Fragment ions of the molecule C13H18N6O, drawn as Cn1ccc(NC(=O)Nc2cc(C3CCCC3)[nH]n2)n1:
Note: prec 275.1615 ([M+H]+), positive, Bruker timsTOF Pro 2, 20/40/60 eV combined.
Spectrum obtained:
- faint: 83.048 94.066
- moderate: 81.045 84.056 96.056 110.035 178.098
- intense: 98.072 124.051 152.119 275.162
Ion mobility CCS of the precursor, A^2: 167.8
